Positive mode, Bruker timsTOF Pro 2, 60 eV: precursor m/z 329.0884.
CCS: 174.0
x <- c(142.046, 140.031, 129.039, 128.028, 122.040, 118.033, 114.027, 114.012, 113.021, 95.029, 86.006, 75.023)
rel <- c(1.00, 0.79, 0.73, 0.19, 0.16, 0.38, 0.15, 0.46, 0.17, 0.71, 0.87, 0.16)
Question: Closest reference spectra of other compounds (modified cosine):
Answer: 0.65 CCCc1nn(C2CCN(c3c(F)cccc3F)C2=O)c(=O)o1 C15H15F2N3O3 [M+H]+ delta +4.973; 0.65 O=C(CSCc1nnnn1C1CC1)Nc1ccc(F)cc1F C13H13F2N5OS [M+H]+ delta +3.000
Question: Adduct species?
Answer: [M+H]+
Question: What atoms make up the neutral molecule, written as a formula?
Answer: C13H14F2N4O2S
Question: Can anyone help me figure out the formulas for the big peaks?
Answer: 142.046 C7H6F2N+, 140.031 C7H4F2N+, 95.029 C6H4F+
Question: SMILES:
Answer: COCCn1cnnc1SCC(=O)Nc1cc(F)ccc1F
